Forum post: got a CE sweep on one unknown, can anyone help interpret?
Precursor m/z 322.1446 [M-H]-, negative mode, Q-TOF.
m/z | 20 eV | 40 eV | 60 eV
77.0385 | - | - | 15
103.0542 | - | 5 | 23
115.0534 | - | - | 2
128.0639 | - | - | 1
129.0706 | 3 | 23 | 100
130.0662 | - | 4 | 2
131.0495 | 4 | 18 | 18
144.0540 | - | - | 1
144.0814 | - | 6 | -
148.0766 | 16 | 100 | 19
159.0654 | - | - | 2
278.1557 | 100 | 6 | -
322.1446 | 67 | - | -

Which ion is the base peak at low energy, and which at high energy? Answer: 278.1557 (C19H20NO-) and 129.0706 (C10H9-), respectively.
Peak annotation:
278.1557 C19H20NO-; 148.0766 C9H10NO-; 131.0495 C9H7O-; 129.0706 C10H9-; 103.0542 C8H7-; 77.0385 C6H5-
Which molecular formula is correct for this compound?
C20H21NO3
Annotation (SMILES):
CC1Cc2ccccc2C1NC(=O)CCc1ccccc1C(=O)O
